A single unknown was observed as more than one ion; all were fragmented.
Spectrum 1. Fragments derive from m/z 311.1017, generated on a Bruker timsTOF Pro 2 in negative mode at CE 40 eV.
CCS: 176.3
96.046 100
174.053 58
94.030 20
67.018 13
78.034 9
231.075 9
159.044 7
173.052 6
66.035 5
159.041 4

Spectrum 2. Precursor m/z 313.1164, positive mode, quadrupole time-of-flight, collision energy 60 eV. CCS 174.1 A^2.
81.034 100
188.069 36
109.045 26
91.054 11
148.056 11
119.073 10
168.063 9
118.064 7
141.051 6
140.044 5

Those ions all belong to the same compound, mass 312.1090 from 311.1017 as [M-H]-; 312.1091 from 313.1164 as [M+H]+.
Question: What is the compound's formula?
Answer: C15H15F3N2O2
Question: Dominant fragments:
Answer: from the [M-H]- precursor, 174.053 C8H7F3N-, 96.046 C5H6NO-, 94.030 C5H4NO-, 78.034 C5H4N-, 67.018 C4H3O-
Question: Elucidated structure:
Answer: O=C(CNc1cccc(CC(F)(F)F)c1)NCc1ccco1
